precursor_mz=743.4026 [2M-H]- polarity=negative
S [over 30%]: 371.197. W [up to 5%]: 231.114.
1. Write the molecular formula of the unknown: C21H28N2O4
2. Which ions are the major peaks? 371.197 C21H27N2O4-
3. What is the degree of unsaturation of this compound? 9
4. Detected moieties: carboxylic acid; amide; lactam; benzene ring
5. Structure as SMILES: CC(c1ccccc1)N1CC(C(=O)NC2CCCCCC2C(=O)O)CC1=O
6. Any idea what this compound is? 2-[5-oxo-1-(1-phenylethyl)pyrrolidine-3-amido]cycloheptane-1-carboxylic acid
7. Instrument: Bruker timsTOF Pro 2
8. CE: 40 eV
9. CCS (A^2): 269.7
